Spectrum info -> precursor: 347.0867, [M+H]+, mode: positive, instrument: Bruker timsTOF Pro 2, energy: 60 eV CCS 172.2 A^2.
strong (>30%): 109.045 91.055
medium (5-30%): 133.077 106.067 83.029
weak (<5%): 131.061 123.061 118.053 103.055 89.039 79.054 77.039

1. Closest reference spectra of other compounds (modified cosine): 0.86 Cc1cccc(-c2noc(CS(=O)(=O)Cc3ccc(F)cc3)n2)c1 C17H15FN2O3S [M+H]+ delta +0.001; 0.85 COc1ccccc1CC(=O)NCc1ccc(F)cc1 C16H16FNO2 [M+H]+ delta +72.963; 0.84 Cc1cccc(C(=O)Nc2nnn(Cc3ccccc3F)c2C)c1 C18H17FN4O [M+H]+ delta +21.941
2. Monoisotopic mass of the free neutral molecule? 346.0787
3. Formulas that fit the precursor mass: C12H18F3O6P (+0.3 ppm), C12H18F4N2OS2 (-0.7 ppm), C17H15FN2O3S (+2.0 ppm), C14H19ClF4OS (+3.7 ppm), C11H20ClFN2O5S (+8.3 ppm); 112 CHNOPSFCl formulas within 10 ppm
4. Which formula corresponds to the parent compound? C17H15FN2O3S
5. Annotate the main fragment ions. 118.053 C7H6N2+; 109.045 C7H6F+; 91.055 C7H7+
6. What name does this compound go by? 5-{[(3-fluorophenyl)methanesulfonyl]methyl}-3-(4-methylphenyl)-1,2,4-oxadiazole
7. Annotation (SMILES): Cc1ccc(-c2noc(CS(=O)(=O)Cc3cccc(F)c3)n2)cc1
